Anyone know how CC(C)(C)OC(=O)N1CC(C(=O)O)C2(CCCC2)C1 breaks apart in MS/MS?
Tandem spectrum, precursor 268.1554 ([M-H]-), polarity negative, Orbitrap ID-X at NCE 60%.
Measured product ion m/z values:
strong (>30%): 57.0340 [C3H5O-] 73.0652
medium (5-30%): 168.1020
weak (<5%): 41.0028 [C2HO-]
